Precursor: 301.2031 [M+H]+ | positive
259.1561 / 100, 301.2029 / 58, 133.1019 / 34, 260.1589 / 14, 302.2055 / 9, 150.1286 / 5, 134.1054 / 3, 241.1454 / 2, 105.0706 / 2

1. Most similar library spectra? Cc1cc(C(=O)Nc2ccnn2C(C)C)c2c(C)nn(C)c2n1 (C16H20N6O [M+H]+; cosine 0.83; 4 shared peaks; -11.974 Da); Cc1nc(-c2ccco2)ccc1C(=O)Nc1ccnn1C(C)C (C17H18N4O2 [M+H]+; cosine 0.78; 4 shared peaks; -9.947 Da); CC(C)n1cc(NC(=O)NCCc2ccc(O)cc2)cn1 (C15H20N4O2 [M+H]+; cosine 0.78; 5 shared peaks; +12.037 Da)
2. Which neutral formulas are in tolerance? C9H26ClFN8 (+1.7 ppm), C17H24N4O (+2.7 ppm), C11H26F2N4O3 (-4.9 ppm); 11 CHNOPSFCl formulas within 10 ppm
3. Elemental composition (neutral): C17H24N4O
4. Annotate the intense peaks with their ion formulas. 259.1561 C14H19N4O+, 150.1286 C10H16N+, 133.1019 C10H13+
5. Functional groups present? amide; benzene ring
6. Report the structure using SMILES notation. CCc1ccc(CCNC(=O)Cc2nncn2C(C)C)cc1
7. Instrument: Bruker timsTOF Pro 2
8. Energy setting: 20 eV
9. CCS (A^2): 174.9
